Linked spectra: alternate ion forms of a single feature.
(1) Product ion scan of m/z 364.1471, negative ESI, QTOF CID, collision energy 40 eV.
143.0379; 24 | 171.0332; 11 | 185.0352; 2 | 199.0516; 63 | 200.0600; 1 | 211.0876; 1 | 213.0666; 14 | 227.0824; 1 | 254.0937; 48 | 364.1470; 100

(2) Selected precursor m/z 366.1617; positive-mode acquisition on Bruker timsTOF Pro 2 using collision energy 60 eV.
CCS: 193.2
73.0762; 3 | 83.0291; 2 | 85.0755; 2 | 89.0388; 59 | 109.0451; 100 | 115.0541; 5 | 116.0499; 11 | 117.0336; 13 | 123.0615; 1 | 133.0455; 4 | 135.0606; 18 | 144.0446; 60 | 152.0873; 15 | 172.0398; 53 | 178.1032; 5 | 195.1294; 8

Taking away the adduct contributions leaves 365.1544 from 364.1471 as [M-H]-, 365.1544 from 366.1617 as [M+H]+.
- What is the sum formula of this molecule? C21H20FN3O2
- Give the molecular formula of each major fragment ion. from the [M-H]- precursor, 254.0937 C14H12N3O2-; 213.0666 C12H9N2O2-; 199.0516 C11H7N2O2-; 171.0332 C10H5NO2-; 143.0379 C9H5NO-
- So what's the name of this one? 4-{3-[(4-fluorophenyl)methyl]piperazine-1-carbonyl}-1,2-dihydroisoquinolin-1-one
- SMILES: O=C(c1c[nH]c(=O)c2ccccc12)N1CCNC(Cc2ccc(F)cc2)C1
